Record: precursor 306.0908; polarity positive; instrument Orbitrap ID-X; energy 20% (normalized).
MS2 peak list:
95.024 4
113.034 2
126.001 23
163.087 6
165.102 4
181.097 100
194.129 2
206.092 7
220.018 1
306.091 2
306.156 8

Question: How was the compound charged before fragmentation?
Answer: [M+H]+
Question: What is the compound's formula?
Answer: C14H15N3O3S
Question: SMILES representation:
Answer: O=C(O)c1csc(NC(=O)c2ccn(C3CCCC3)n2)c1
